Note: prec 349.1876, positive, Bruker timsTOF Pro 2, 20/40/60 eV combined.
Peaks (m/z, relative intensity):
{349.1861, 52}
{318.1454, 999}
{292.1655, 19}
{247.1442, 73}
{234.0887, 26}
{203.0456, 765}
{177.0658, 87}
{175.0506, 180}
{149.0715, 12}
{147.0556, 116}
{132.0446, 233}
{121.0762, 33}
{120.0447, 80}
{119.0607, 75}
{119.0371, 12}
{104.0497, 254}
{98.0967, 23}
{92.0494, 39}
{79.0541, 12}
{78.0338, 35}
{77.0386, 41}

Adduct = [M+H]+
Formula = C17H24N4O4
Precursor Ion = C17H25N4O4+
Smiles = CNC(=O)NC(=O)CNc1cccc(C(=O)N2CCCC(CO)C2)c1
